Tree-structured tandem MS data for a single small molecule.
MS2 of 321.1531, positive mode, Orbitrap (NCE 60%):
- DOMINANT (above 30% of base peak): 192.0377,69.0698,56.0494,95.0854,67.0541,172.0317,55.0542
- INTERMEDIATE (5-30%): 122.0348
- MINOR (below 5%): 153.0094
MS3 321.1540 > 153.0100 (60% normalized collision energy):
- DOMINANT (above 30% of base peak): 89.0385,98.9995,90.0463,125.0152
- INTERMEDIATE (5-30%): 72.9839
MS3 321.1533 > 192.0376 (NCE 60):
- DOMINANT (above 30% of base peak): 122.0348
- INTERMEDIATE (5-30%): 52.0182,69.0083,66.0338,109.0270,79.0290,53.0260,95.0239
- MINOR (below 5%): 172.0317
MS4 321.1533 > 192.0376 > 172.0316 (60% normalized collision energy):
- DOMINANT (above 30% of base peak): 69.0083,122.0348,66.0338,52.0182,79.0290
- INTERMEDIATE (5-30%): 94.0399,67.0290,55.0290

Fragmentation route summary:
C13H20F3N4O2+ -(C7H15NO)-> C6H5F3N3O+ -(FH)-> C6H4F2N3O+
Note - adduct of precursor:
[M+H]+
MolecularFormula:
C13H19F3N4O2
Candidate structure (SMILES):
c1cn(CC(F)(F)F)nc1NC(=O)NC1CCOC(C)(C)C1
